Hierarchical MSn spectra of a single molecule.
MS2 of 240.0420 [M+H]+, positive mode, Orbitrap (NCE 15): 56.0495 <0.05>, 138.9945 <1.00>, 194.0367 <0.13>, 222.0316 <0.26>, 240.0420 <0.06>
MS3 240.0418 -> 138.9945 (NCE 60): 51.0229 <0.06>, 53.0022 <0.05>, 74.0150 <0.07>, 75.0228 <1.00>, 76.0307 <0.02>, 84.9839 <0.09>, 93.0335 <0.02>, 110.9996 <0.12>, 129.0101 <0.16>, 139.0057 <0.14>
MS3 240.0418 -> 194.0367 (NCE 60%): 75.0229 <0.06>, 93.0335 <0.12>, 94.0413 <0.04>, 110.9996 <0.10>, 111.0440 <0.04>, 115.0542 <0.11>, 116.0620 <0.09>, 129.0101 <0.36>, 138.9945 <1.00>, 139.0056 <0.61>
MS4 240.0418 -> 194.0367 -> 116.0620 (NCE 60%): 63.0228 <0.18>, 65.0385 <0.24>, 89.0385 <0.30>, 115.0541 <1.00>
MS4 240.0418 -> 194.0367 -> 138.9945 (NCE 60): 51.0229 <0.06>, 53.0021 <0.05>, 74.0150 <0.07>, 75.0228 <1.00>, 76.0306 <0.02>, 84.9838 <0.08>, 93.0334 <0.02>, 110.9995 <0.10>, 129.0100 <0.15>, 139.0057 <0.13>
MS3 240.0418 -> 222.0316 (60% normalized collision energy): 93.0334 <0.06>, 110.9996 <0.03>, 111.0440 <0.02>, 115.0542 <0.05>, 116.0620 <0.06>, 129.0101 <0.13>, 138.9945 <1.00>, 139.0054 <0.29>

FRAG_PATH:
C11H11ClNO3+ -(C4H7NO2)-> C7H4ClO+
C11H11ClNO3+ -(CH2O2)-> C10H9ClNO+ -(C3H5N)-> C7H4ClO+
C11H11ClNO3+ -(H2O)-> C11H9ClNO2+
Q: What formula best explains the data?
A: C11H10ClNO3
Q: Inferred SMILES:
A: c1(C(=O)NC2(C(=O)O)CC2)ccccc1Cl
